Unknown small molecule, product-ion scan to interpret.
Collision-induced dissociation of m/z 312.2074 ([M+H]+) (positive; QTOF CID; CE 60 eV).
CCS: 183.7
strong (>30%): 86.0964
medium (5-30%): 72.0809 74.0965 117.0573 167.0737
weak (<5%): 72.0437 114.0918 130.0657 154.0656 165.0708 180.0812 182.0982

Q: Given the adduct [M+H]+, what is the neutral mass? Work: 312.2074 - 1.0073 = 311.2001 Da.
Mass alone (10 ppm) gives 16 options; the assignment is C19H25N3O, error +1.2 ppm, RDBE 9.
Sub-formulas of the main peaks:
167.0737 C12H9N+, loss of C7H17N2O
117.0573 C8H7N+, loss of C11H19N2O
86.0964 C5H12N+, loss of C14H14N2O
74.0965 C4H12N+, loss of C15H14N2O
72.0809 C4H10N+, loss of C15H16N2O
Fragmentation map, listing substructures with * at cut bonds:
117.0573 *c1c[nH]c2ccccc12
74.0965 *N(CC)CC
72.0809 *N(CC)CC
The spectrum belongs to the C19H25N3O compound CCN(CC)C(=O)CN1CC=C(c2c[nH]c3ccccc23)CC1.
